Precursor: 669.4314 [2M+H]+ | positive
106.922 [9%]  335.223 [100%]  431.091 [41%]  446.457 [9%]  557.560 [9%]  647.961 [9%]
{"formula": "C16H26N6O2", "instrument": "Bruker timsTOF Pro 2", "collision_energy": "20 eV", "ccs": "247.8"}
